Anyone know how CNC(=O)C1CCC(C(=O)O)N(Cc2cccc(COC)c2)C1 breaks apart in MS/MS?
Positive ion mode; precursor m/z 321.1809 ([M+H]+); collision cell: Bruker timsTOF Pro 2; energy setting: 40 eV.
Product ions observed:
big peaks (30-100%): 105.0701 [C8H9+]
mid-size peaks (5-30%): 77.0390 [C6H5+]	79.0549 [C6H7+]	103.0547 [C8H7+]	135.0809 [C9H11O+]
